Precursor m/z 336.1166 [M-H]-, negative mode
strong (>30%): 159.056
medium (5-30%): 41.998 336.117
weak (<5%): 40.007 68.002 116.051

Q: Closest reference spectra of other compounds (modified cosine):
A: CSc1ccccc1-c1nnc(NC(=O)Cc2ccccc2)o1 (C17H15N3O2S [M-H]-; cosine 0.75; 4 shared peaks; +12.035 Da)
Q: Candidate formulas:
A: C13H21ClF5NO (+2.1 ppm), C11H20F5N3OS (-2.5 ppm), C19H19N3OS (-3.0 ppm); 31 CHNOPSFCl formulas within 5 ppm
Q: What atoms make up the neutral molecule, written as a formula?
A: C19H19N3OS
Q: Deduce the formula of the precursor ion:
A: C19H18N3OS-
Q: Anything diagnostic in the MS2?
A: 41.998 = cyanate
Q: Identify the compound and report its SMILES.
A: Cc1cccc(C(=O)Nc2nnc(-c3c(C)cc(C)cc3C)s2)c1
Q: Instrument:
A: Orbitrap ID-X, MSn scans merged into one pseudo-MS2
Q: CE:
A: merged NCE 20/40/45/60
